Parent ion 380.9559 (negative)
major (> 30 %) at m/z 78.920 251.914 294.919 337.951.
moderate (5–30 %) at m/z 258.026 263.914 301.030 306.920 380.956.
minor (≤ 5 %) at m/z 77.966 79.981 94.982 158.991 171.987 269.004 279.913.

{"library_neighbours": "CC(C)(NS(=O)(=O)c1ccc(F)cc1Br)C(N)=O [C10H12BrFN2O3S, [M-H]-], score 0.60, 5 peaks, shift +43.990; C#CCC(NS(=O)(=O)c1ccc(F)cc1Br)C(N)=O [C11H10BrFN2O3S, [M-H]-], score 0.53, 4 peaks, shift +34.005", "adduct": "[M-H]-", "formula": "C11H12BrFN2O5S", "precursor_ion": "C11H11BrFN2O5S-", "fragments": "337.951 C10H10BrFNO4S-, 306.920 C8H5BrFN2O3S-, 301.030 C11H10FN2O5S-, 294.919 C7H5BrFN2O3S-, 263.914 C7H4BrFNO2S-, 258.026 C10H9FNO4S-, 251.914 C6H4BrFNO2S-, 78.920 Br-", "smiles": "COC(=O)CCNS(=O)(=O)c1cc(C(N)=O)c(F)cc1Br", "instrument": "Bruker timsTOF Pro 2", "collision_energy": "20/40/60 eV combined", "ccs": "169.5"}
